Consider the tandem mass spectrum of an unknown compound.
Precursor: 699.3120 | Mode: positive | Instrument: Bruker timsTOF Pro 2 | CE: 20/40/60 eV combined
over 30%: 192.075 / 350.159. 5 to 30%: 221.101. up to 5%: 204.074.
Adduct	[2M+H]+
Formula	C17H18F3N5
Smiles	CC(NCc1nnc2n1CCCC2C(F)(F)F)c1ccc(C#N)cc1
